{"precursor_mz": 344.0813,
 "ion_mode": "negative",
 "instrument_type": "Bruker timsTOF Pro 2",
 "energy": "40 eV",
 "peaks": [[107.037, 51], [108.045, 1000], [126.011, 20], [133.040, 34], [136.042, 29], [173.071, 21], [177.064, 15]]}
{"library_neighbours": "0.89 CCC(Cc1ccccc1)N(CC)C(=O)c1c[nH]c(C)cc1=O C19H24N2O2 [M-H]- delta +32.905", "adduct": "[M-H]-", "formula": "C17H16ClN3O3", "smiles": "Cc1cc(=O)[nH]cc1C(=O)NC1CCN(c2ccccc2Cl)C1=O", "name": "N-[1-(2-chlorophenyl)-2-oxopyrrolidin-3-yl]-4-methyl-6-oxo-1,6-dihydropyridine-3-carboxamide"}
